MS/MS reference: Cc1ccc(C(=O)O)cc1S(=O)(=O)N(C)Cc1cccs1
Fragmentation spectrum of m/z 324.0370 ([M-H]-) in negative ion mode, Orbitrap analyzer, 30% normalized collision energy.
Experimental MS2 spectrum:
63.9624 2
64.9700 9
155.0173 18
184.0439 6
190.0003 100
